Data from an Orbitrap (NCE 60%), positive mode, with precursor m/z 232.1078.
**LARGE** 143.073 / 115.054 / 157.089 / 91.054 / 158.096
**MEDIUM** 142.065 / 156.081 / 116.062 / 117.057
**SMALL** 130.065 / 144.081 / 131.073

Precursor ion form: [M+H]+
What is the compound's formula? C12H13N3O2
Q: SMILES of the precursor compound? Cc1ccc(-n2nnc(CC(=O)O)c2C)cc1
Which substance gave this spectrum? 2-[5-methyl-1-(4-methylphenyl)-1H-1,2,3-triazol-4-yl]acetic acid
